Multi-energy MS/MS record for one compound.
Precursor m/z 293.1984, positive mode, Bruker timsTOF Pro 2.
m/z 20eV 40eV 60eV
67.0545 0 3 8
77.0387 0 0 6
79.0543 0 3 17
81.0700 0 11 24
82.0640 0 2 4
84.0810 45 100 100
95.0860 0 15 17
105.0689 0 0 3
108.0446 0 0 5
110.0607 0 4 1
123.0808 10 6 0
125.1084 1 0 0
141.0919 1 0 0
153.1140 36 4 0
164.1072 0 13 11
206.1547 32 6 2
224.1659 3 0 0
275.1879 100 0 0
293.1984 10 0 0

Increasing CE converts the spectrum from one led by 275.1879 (C15H23N4O+) to one led by 84.0810 (C5H10N+).
Question: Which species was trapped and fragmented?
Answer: [M+H]+
Question: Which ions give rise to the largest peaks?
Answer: 275.1879 C15H23N4O+, 206.1547 C13H20NO+, 164.1072 C10H14NO+, 153.1140 C7H13N4+, 95.0860 C7H11+, 84.0810 C5H10N+, 81.0700 C6H9+, 79.0543 C6H7+
Question: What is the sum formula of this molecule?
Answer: C15H24N4O2
Question: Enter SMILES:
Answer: O=C(CC1CCCCC1O)N1CCCC(n2ccnn2)C1
